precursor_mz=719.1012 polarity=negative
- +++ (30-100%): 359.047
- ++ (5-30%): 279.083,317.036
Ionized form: [2M-H]-. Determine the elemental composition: C14H17ClN2O5S. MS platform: Bruker timsTOF Pro 2. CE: 40 eV. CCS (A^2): 248.1.
